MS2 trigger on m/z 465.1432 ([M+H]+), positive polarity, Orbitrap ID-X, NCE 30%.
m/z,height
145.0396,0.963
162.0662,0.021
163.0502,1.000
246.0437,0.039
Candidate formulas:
C23H21ClN6O3 (-1.0 ppm), C26H22F2N2O2S (-2.3 ppm), C17H31ClFO9P (-4.1 ppm), C22H26Cl2N4O3 (-4.9 ppm); 170 CHNOPSFCl formulas within 5 ppm
Neutral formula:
C23H21ClN6O3
Give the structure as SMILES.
COCCOc1nc(-c2ccc(Cl)nc2)nc2c1CN(C(=O)c1ncn3ccccc13)CC2
What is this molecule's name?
THPP-1
